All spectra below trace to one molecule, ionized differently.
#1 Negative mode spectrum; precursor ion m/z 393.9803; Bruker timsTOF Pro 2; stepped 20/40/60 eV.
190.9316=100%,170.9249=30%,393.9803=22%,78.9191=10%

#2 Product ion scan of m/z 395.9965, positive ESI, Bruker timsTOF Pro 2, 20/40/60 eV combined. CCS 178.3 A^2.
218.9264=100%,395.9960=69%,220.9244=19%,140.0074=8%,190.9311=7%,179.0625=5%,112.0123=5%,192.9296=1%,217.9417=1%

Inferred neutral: 394.9876 from 393.9803 as [M-H]-, 394.9892 from 395.9965 as [M+H]+
formula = C16H9BrF3N3O
fragments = from the [M-H]- precursor, 190.9316 C6H2BrF2-, 170.9249 C6HBrF-, 78.9191 Br-
smiles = O=C(Nc1ccnn1-c1cccc(F)c1)c1c(F)cc(Br)cc1F
name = 4-bromo-2,6-difluoro-N-[1-(3-fluorophenyl)-1H-pyrazol-5-yl]benzamide
